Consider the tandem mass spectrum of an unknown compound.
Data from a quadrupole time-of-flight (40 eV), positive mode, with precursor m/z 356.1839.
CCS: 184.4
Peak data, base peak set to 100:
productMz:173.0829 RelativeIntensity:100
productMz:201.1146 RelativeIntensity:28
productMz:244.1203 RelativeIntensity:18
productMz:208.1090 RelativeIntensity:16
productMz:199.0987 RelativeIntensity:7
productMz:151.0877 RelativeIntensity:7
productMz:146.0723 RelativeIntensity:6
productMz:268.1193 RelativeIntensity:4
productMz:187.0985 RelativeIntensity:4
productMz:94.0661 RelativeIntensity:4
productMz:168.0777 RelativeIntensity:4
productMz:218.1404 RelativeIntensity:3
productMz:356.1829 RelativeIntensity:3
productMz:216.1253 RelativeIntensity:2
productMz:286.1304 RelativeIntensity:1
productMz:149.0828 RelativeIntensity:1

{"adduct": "[M+H]+", "formula": "C17H21N7O2", "groups": "aniline nitrogen, pyrrolidine, pyrazole, pyrimidine", "smiles": "Cc1cn2nccc2c(NC2CCN(c3cc(=O)n(C)c(=O)n3C)C2)n1"}
